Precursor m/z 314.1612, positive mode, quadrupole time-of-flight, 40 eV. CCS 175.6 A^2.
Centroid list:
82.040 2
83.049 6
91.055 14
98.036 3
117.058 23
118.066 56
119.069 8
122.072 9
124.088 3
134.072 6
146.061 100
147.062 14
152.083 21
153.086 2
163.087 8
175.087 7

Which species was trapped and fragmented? [M+H]+. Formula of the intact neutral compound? C16H19N5O2. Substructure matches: amide, pyridine. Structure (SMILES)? O=C(NCC1CCOC1c1ncn[nH]1)c1cccnc1C1CC1.
